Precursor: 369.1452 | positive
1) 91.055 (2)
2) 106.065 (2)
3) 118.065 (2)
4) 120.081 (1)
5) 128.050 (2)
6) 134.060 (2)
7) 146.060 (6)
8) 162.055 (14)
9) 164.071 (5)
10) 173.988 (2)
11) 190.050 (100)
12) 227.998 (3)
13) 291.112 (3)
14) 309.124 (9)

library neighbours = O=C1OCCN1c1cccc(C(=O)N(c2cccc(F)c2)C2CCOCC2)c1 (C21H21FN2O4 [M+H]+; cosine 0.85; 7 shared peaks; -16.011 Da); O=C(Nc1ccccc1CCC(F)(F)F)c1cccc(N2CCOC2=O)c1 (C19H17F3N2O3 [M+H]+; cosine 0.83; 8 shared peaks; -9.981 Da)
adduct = [M+H]+
formula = C20H20N2O5
diagnostic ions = 91.055 = benzyl/tropylium
smiles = CC(=O)OCCc1cccc(NC(=O)c2cccc(N3CCOC3=O)c2)c1
instrument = Bruker timsTOF Pro 2
collision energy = 40 eV
ccs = 188.8
